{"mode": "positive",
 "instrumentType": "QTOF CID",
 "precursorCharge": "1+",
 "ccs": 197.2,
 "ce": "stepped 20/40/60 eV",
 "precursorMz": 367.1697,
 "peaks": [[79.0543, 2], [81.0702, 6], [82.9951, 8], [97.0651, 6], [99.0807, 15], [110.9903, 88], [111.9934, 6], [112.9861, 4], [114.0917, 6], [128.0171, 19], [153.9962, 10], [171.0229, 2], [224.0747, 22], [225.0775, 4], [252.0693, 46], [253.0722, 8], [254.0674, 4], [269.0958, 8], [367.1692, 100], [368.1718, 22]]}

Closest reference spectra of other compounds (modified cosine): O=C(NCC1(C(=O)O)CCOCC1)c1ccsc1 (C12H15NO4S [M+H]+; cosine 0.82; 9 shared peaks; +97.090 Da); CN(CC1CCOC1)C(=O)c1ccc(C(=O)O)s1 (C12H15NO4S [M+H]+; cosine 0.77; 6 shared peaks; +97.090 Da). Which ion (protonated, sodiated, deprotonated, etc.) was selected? [M+H]+. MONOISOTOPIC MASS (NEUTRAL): 366.1613. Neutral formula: C18H26N2O4S. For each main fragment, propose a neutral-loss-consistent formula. 269.0958 C12H17N2O3S+; 252.0693 C12H14NO3S+; 224.0747 C11H14NO2S+; 153.9962 C6H4NO2S+; 128.0171 C5H6NOS+; 110.9903 C5H3OS+; 99.0807 C6H11O+; 82.9951 C4H3S+. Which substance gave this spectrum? N2,N5-bis[1-(oxolan-2-yl)ethyl]thiophene-2,5-dicarboxamide. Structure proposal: CC(NC(=O)c1ccc(C(=O)NC(C)C2CCCO2)s1)C1CCCO1.
